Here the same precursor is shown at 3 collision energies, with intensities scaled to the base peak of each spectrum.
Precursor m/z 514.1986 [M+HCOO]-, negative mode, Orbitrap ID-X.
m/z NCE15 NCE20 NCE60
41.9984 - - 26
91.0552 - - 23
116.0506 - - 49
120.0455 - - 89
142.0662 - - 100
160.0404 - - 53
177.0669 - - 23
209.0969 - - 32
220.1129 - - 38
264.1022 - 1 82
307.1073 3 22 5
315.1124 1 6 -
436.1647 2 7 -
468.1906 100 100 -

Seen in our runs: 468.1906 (C28H26N3O4-) tops the low-energy scan, 142.0662 (C10H8N-) tops the high-energy scan.
MS2 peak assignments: 468.1906 C28H26N3O4-; 307.1073 C18H15N2O3-; 264.1022 C17H14NO2-; 177.0669 C9H9N2O2-; 160.0404 C9H6NO2-; 142.0662 C10H8N-; 120.0455 C7H6NO-; 116.0506 C8H6N-
Suggest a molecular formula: C28H27N3O4
Enter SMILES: COC(=O)C(Cc1ccccc1)NC(=O)C(Cc1c[nH]c2ccccc12)NC(=O)c1ccccc1
